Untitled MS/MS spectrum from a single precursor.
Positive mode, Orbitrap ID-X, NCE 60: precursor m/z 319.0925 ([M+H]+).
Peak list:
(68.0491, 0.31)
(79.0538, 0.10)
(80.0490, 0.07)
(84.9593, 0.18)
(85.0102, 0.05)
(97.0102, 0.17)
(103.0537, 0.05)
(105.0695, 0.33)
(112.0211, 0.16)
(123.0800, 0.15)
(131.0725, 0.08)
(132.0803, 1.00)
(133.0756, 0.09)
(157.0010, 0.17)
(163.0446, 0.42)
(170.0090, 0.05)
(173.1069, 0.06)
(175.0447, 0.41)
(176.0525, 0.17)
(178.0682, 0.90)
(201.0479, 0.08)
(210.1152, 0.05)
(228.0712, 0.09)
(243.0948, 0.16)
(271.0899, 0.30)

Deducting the [M+H]+ adduct from the precursor gives 319.0925 - 1.0073 = 318.0852 Da.
Filtering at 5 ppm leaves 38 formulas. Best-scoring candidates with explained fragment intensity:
C13H16F2N2O3S +0.8 ppm, 90%
C9H15FN8S2 +2.2 ppm, 88%
C16H18N2OS2 -2.6 ppm, 97%
C7H17F2N6O2PS +4.0 ppm, 93%
C16H15FN2O2S +4.4 ppm, 93%
The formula C16H18N2OS2 best accounts for the observed fragments, at -2.6 ppm and RDBE 9.
Main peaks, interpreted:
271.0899 C15H15N2OS+, loss of methanethiol (CH4S)
243.0948 C14H15N2S+, loss of C2H4OS
228.0712 C13H12N2S+, loss of C3H7OS
201.0479 C11H9N2S+, loss of C5H10OS
105.0695 C8H9+, loss of C8H10N2OS2
Fragment-to-structure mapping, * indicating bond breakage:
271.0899 *c1nc2c(c(=O)n1-c1cc(C)cc(C)c1)SC(C)C2
105.0695 *c1cc(C)cc(C)c1
Pretty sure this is CSc1nc2c(c(=O)n1-c1cc(C)cc(C)c1)SC(C)C2 - formula checks out as C16H18N2OS2.
